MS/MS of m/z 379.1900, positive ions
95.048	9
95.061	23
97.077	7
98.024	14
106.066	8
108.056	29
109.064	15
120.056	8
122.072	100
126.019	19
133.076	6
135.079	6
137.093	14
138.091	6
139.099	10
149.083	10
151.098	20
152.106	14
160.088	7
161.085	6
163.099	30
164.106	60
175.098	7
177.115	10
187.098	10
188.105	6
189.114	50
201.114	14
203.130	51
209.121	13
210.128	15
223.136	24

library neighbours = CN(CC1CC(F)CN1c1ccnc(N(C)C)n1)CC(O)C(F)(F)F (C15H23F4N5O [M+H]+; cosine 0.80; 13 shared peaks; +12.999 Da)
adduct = [M+H]+
formula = C17H23FN6O3
fragments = 223.136 C11H16FN4+; 189.114 C10H13N4+; 122.072 C6H8N3+
rdbe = 9
smiles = COc1cc(C(=O)N(C)CC2CC(F)CN2c2ccnc(N(C)C)n2)on1
instrument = Bruker timsTOF Pro 2
collision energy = 60 eV
ccs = 179.2
